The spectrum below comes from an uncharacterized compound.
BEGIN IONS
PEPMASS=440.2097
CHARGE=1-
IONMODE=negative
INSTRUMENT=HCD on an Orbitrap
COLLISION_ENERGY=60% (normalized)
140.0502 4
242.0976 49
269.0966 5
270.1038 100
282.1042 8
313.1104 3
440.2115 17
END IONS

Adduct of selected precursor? [M-H]-
Suggest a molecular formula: C26H27N5O2
Top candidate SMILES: O=C(NCCCN1CCOCC1)c1cc(-c2ccccc2)nc2n[nH]c(-c3ccccc3)c12
What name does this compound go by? N-[3-(MORPHOLIN-4-YL)PROPYL]-3,6-DIPHENYL-2H-PYRAZOLO[3,4-B]PYRIDINE-4-CARBOXAMIDE
